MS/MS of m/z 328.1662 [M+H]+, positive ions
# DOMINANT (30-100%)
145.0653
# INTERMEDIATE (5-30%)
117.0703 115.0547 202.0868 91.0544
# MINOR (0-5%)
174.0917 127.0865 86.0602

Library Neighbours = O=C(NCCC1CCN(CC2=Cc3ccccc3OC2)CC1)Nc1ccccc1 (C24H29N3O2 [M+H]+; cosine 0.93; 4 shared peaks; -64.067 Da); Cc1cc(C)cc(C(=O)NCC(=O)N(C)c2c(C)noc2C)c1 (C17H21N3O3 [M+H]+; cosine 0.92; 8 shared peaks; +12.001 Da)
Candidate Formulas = C10H23ClFN7O2 (+1.1 ppm), C18H21N3O3 (+1.9 ppm), C18H24ClF2N (+7.3 ppm); 36 CHNOPSFCl formulas within 10 ppm
Formula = C18H21N3O3
Fragments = 202.0868 C12H12NO2+, 145.0653 C10H9O+, 117.0703 C9H9+, 115.0547 C9H7+, 91.0544 C7H7+
Rdbe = 10
Smiles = Cc1noc(C)c1N(C)C(=O)CNC(=O)c1ccc2c(c1)CCC2
Instrument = Bruker timsTOF Pro 2
Collision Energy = 20/40/60 eV combined
Ccs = 184.5
